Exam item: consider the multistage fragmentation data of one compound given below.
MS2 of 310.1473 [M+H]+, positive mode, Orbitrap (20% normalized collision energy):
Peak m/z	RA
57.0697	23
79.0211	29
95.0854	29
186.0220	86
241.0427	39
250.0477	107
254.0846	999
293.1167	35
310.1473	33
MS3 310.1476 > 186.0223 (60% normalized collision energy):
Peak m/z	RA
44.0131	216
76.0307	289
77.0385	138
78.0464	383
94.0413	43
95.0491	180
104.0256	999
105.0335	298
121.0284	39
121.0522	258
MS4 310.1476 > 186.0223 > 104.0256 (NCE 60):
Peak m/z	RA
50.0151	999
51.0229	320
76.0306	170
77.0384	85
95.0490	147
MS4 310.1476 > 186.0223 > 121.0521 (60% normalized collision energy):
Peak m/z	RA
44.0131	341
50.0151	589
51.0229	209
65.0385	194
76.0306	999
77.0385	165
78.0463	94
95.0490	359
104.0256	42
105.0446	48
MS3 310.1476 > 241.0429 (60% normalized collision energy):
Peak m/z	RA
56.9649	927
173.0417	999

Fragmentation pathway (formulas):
C16H24NO3S+ -(C9H16)-> C7H8NO3S+ -(H4NO2S)-> C7H4O+
C16H24NO3S+ -(C9H16)-> C7H8NO3S+ -(HO2S)-> C7H7NO+
{"formula": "C16H23NO3S", "smiles": "O=S(=O)(c1ccc(C(=O)NC(C)(C)C)cc1)C1CCCC1"}
